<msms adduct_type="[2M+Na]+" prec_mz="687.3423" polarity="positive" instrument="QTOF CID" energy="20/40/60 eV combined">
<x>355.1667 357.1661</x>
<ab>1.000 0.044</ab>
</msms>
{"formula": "C15H28N2O4S", "precursor_ion": "C30H56N4NaO8S2+"}
